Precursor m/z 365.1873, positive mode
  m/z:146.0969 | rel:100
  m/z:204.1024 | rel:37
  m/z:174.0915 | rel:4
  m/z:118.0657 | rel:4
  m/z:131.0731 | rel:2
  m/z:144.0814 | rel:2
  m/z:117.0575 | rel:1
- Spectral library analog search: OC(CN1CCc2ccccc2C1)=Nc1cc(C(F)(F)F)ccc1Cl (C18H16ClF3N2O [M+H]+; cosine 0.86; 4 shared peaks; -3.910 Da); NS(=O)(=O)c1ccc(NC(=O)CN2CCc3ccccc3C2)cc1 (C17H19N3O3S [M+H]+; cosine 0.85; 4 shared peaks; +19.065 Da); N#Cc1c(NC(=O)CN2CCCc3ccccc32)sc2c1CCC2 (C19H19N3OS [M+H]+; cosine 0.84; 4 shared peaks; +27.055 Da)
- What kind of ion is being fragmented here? [M+H]+
- Formula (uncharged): C22H24N2O3
- Formula, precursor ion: C22H25N2O3+
- Determine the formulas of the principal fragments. 204.1024 C12H14NO2+, 174.0915 C11H12NO+, 146.0969 C10H12N+, 118.0657 C8H8N+
- Inferred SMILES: CC1CN(C(=O)COCC(=O)N2CC(C)c3ccccc32)c2ccccc21
- Which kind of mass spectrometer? Bruker timsTOF Pro 2
- Which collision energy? 40 eV
- Collision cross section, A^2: 193.5
